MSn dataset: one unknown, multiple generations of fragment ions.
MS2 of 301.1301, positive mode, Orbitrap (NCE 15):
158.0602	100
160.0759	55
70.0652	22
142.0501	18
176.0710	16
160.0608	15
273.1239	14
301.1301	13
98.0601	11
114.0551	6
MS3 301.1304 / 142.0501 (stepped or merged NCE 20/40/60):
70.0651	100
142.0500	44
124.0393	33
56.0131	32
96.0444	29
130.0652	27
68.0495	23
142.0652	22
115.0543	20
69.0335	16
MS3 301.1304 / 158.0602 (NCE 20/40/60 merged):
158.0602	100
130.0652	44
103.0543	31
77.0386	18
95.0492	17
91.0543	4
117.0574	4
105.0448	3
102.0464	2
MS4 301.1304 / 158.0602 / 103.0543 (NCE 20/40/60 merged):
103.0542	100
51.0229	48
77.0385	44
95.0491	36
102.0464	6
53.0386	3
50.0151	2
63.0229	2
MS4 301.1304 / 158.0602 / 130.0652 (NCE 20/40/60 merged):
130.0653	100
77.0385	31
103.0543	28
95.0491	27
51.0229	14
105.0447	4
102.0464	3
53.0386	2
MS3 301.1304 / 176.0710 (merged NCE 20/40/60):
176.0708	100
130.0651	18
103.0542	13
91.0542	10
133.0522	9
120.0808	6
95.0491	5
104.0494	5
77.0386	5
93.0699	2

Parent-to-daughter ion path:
C15H17N4O3+, minus C9H9N3 gives C6H8NO3+
Adduct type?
[M+H]+
From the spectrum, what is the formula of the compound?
C15H16N4O3
Structure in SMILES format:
Cc1cccc(-n2cc(C(=O)N3CCC(C(=O)O)C3)nn2)c1
